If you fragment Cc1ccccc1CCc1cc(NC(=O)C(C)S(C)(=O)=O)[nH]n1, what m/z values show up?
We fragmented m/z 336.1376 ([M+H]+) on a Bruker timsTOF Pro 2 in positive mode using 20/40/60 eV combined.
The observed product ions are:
96.056; 171 <C4H6N3+> | 97.063; 98 | 105.070; 458 <C8H9+> | 110.072; 131 <C5H8N3+> | 119.086; 59 <C9H11+> | 186.103; 90 <C11H12N3+> | 201.127; 240 | 202.134; 494 <C12H16N3+> | 239.142; 131 | 257.153; 197 <C15H19N3O+> | 318.127; 56 <C16H20N3O2S+> | 336.138; 1000 <C16H22N3O3S+>
